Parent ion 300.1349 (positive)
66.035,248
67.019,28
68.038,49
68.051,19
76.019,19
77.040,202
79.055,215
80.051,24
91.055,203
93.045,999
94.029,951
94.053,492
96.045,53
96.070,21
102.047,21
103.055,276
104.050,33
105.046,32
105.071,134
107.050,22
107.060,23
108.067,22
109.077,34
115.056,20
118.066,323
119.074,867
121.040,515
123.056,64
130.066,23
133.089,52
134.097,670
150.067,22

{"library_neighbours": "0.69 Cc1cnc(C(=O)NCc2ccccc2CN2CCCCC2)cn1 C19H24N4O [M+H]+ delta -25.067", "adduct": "[M+H]+", "neutral_mass": "299.1270", "formula": "C16H17N3O3", "fragments": "134.097 C9H12N+; 121.040 C6H5N2O+; 119.074 C8H9N+; 94.053 C5H6N2+; 93.045 C5H5N2+", "smiles": "Cc1ncncc1C(=O)N(C)C(Cc1ccccc1)C(=O)O", "instrument": "Bruker timsTOF Pro 2", "collision_energy": "60 eV", "ccs": "167.3"}
